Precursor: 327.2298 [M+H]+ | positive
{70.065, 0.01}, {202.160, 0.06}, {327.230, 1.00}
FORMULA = C18H26N6
PRECURSOR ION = C18H27N6+
SMILES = Cc1nc(N2CCN(c3ncncc3C)CC2)cc(C(C)(C)C)n1
INSTRUMENT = Orbitrap ID-X
COLLISION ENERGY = NCE 20%
